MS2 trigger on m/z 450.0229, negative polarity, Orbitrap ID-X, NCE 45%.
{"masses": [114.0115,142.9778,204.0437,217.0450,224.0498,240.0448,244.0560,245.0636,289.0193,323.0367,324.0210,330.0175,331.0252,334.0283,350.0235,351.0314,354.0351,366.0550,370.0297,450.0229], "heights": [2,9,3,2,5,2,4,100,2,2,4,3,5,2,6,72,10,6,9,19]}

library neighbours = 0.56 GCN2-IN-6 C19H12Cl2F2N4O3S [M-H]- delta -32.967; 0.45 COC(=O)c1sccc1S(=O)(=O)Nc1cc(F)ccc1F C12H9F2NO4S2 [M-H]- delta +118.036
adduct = [M-H]-
formula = C18H12ClF2N5O3S
fragments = 245.0636 C12H7F2N4-
smiles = O(C)c1ncc(Cl)cc1S(=O)(=O)Nc1ccc(F)c(C#Cc2cnc(N)nc2)c1F
name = GCN2iB
